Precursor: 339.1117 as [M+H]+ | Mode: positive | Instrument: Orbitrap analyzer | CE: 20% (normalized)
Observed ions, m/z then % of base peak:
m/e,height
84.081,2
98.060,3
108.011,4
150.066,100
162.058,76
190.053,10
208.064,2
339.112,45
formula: C14H18N4O4S
smiles: O=c1[nH]c(C)ccc1-c1noc(C2CCN(S(C)(=O)=O)CC2)n1
